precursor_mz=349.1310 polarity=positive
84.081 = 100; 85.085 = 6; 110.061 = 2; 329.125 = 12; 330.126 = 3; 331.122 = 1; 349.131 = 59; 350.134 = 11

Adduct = [M+H]+
Candidate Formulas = C14H19F3N4OS (+1.6 ppm), C13H18F2N4O5 (-2.3 ppm), C14H24F4OS2 (+9.3 ppm); 87 CHNOPSFCl formulas within 10 ppm
Formula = C14H19F3N4OS
Fragments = 329.125 C14H19F2N4OS+; 84.081 C5H10N+
Groups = amide; tertiary amine; piperazine; pyrrolidine; thiazole; trifluoromethyl
Smiles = c1(C(F)(F)F)cnc(N2CCN(C(=O)CN3CCCC3)CC2)s1
Instrument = Bruker timsTOF Pro 2
Collision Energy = 20/40/60 eV combined
Ccs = 174.9
